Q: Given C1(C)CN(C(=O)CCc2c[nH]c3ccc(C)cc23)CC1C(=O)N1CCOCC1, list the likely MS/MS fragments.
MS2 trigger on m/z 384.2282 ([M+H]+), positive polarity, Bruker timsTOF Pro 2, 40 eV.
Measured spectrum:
83.0494 (27) "C5H7O+"
84.0808 (97) "C5H10N+"
88.0754 (84) "C4H10NO+"
100.0761 (135) "C5H10NO+"
112.0759 (437) "C6H10NO+"
144.0811 (1000) "C10H10N+"
170.1178 (214) "C9H16NO2+"
186.0911 (94) "C12H12NO+"
199.1442 (679) "C10H19N2O2+"
241.1556 (38) "C12H21N2O3+"
CCS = 197.3
